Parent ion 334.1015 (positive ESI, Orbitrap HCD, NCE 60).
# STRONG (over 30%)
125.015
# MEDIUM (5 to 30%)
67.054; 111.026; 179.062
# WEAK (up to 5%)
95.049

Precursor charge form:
[M+H]+
Give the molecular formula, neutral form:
C18H20ClNOS
Enter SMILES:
O=C(NCCc1ccsc1)C1(c2ccc(Cl)cc2)CCCC1
